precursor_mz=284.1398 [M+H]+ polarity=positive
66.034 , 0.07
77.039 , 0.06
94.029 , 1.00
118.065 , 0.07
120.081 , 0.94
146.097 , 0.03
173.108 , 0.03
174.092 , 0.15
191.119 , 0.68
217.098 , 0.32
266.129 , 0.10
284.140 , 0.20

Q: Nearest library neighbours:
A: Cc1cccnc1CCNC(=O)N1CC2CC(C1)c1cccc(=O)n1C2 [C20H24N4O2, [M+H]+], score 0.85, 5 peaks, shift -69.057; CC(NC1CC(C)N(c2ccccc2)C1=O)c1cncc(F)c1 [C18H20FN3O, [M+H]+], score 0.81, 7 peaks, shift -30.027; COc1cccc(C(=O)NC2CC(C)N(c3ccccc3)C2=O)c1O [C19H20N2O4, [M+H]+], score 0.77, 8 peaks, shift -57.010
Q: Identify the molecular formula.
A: C16H17N3O2
Q: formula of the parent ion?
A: C16H18N3O2+
Q: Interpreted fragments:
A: 266.129 C16H16N3O+; 217.098 C12H13N2O2+; 191.119 C11H15N2O+; 174.092 C11H12NO+; 120.081 C8H10N+; 118.065 C8H8N+; 94.029 C5H4NO+; 66.034 C4H4N+
Q: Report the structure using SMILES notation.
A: C1(=O)C(NC(=O)c2ccc[nH]2)CC(C)N1c1ccccc1
Q: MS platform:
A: Bruker timsTOF Pro 2
Q: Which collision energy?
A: 20/40/60 eV combined
Q: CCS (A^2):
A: 166.4
